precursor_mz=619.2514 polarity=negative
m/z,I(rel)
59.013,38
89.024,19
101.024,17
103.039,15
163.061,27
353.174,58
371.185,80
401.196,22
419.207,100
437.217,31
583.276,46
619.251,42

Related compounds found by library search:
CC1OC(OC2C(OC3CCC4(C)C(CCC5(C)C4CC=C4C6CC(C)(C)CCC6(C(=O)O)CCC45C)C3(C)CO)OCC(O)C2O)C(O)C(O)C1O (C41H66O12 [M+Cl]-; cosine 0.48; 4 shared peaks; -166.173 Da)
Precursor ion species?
[M+Cl]-
So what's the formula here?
C29H44O12
Which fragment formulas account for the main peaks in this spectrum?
583.276 C29H43O12-; 437.217 C23H33O8-; 419.207 C23H31O7-; 163.061 C6H11O5-; 59.013 C2H3O2-
Losses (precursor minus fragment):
ClH (hydrogen chloride) to 583.276
Pathway/superclass/class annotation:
Terpenoids / Steroids
Structure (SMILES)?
CC1OC(OC2CC(O)C3(CO)C4C(O)CC5(C)C(C6=CC(=O)OC6)CCC5(O)C4CCC3(O)C2)C(O)C(O)C1O
Compound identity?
ouabain
Source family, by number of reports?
Apocynaceae
Which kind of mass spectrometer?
Orbitrap ID-X
CE:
NCE 30%
